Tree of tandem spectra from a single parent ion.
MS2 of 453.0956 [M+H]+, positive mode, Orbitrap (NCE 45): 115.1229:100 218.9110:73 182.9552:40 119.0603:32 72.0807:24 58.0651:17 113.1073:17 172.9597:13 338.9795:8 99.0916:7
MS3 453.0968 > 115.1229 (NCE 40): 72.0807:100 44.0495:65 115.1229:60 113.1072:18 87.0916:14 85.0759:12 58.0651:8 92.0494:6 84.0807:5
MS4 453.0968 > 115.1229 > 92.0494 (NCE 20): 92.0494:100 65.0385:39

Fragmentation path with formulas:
C19H26BrN4O2S+ -(C13H11BrN2O2S)-> C6H15N2+ -(H9N)-> C6H6N+
Formula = C19H25BrN4O2S
Smiles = c1ncccc1C(CNS(=O)(=O)c1ccc(Br)cc1)N1CCN(CC)CC1
